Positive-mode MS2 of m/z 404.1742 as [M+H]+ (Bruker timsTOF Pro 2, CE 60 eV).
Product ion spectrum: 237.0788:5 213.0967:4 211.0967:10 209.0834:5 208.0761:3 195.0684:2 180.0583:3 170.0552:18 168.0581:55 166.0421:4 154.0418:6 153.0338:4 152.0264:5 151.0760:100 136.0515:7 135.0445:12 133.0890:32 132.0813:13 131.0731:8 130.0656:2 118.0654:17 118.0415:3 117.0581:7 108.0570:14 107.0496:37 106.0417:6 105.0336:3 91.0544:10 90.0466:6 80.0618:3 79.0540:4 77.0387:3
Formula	C21H26ClN3O3
Rdbe	10
Smiles	COc1ccc(CNC(=O)N2CCN(c3cc(Cl)ccc3C)CC2)cc1OC
Name	4-(5-chloro-2-methylphenyl)-N-[(3,4-dimethoxyphenyl)methyl]piperazine-1-carboxamide
